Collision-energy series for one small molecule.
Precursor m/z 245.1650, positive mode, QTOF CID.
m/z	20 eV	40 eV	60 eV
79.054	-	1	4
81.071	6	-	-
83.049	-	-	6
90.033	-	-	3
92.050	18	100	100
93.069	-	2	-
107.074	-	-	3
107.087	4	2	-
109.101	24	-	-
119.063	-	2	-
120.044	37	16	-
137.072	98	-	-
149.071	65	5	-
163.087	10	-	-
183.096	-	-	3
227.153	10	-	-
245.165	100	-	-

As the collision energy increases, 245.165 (C15H21N2O+) gives way to 92.050 (C6H6N+) as the dominant ion.
Precursor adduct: [M+H-H2O]+
Assigned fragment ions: 227.153 C15H19N2+; 149.071 C8H9N2O+; 137.072 C7H9N2O+; 120.044 C7H6NO+; 109.101 C8H13+; 92.050 C6H6N+
What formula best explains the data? C15H22N2O2
Propose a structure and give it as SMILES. Cc1cccc(C(=O)NCC(O)C2CCCCC2)n1
